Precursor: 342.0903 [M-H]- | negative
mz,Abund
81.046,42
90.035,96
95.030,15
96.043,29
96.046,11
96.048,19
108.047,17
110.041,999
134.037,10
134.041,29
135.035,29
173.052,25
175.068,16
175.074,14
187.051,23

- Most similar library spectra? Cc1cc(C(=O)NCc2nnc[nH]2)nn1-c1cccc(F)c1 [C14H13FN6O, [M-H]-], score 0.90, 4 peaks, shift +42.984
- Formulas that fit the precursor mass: C17H14FN3O4 (+2.2 ppm), C20H13N3O3 (+5.5 ppm), C10H11F2N9O3 (+6.7 ppm), C10H19F2N5O2S2 (+8.0 ppm); 82 CHNOPSFCl formulas within 10 ppm
- What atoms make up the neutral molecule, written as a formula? C17H14FN3O4
- Annotated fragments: 81.046 C4H5N2-
- double_bond_equivalents: 12
- Elucidated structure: Cc1c(C(=O)NCc2ccc(C(=O)O)o2)cnn1-c1ccc(F)cc1
- Instrument: Bruker timsTOF Pro 2
- CE: 60 eV
- CCS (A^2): 178.7
